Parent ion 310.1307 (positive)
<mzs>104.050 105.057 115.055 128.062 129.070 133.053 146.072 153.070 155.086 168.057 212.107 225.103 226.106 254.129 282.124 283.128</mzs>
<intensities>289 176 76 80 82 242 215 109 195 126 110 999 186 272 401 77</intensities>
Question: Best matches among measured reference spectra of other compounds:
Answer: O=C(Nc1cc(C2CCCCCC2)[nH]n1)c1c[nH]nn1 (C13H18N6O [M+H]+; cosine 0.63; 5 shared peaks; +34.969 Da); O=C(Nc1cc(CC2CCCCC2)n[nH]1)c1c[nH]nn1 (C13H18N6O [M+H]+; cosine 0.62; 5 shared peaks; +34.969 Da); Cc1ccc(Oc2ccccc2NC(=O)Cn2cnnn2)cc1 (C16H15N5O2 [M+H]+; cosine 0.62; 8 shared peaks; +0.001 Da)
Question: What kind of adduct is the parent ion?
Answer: [M+H]+
Question: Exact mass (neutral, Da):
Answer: 309.1226
Question: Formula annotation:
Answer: C16H15N5O2
Question: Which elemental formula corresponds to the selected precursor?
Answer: C16H16N5O2+
Question: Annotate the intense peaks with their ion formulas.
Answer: 155.086 C12H11+; 105.057 C7H7N+; 104.050 C7H6N+
Question: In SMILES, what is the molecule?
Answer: Cc1cccc(Oc2ccc(NC(=O)Cn3cnnn3)cc2)c1
Question: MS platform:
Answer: Bruker timsTOF Pro 2
Question: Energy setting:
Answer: stepped 20/40/60 eV
Question: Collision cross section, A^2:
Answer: 187.2
